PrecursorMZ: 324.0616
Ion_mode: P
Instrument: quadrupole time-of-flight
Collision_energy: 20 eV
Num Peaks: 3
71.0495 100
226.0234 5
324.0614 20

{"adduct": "[M+H]+", "candidate_formulas": "C13H13ClF3NO3 (+2.2 ppm), C17H13N3S2 (-2.4 ppm), C9H6F5N7O (-3.3 ppm), C6H16ClF2N7S2 (-6.8 ppm), C14H8F3N3O3 (+7.9 ppm); 82 CHNOPSFCl formulas within 10 ppm", "formula": "C13H13ClF3NO3", "fragments": "226.0234 C11H7ClF2N+; 71.0495 C4H7O+", "name": "N-[3-chloro-4-(2,2,2-trifluoroethoxy)phenyl]oxolane-2-carboxamide", "smiles": "O=C(Nc1ccc(OCC(F)(F)F)c(Cl)c1)C1CCCO1"}
